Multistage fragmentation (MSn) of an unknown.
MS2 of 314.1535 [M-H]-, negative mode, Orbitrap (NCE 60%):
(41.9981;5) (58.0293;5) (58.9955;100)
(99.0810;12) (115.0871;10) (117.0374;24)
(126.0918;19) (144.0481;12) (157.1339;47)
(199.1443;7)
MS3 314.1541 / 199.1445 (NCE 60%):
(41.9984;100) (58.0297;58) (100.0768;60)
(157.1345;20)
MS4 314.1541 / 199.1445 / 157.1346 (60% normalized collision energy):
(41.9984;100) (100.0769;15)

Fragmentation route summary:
C14H24N3O3S-, minus C4H5NOS gives C10H19N2O2-, minus C2H2O gives C8H17N2O-
1. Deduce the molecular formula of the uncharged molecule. C14H25N3O3S
2. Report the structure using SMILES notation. CC(=O)NCCCNC(=O)C1CSCN1C(=O)C(C)(C)C
